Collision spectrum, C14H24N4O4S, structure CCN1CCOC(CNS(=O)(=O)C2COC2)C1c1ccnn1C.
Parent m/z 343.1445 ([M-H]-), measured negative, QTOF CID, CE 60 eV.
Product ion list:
63.964; 47%
77.965; 11%
78.973; 4%
79.982; 47%
80.966; 2%
81.045; 2%
90.986; 8%
93.002; 19%
105.995; 12%
107.068; 2%
120.996; 100%
123.056; 9%
134.073; 2%
136.006; 10%
136.011; 6%
136.095; 3%
142.068; 2%
156.050; 3%
161.081; 3%
